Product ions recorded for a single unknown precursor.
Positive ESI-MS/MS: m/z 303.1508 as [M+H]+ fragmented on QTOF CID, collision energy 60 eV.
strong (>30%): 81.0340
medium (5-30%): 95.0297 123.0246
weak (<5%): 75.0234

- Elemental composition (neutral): C17H19FN2O2
- Anyone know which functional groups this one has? amide; secondary amine; benzene ring; piperidine; furan; aryl fluoride
- Identify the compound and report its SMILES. O=C(c1ccccc1F)N1CCC(NCc2ccco2)CC1
